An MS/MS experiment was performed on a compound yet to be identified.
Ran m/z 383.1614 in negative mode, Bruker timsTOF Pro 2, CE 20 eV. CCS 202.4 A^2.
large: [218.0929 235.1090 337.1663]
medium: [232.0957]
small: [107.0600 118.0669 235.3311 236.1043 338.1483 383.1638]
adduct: [M-H]-
neutral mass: 384.1685
precursor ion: C21H23N2O5-
fragments: 235.1090 C12H15N2O3-, 232.0957 C13H14NO3-, 218.0929 C13H14O3-
formula: C21H24N2O5
rdbe: 11
groups: amide; methoxy; benzene ring
smiles: CCN(CC(=O)Nc1ccc2c(c1)OCCO2)C(=O)Cc1ccc(OC)cc1
